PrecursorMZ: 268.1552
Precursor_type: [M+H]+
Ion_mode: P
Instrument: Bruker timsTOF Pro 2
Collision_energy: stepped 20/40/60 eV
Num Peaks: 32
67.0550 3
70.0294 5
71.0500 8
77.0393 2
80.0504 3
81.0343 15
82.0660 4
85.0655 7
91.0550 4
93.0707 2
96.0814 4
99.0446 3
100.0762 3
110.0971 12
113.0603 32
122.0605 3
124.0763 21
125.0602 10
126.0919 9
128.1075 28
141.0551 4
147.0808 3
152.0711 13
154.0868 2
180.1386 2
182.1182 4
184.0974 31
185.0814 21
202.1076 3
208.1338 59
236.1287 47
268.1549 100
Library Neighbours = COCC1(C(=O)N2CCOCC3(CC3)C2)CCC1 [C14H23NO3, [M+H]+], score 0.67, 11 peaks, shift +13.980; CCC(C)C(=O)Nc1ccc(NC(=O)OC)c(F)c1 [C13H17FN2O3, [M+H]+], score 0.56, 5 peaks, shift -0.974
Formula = C14H21NO4
Precursor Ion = C14H22NO4+
Smiles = COC(=O)C1CCC1C(=O)N1CCOCC2(CC2)C1
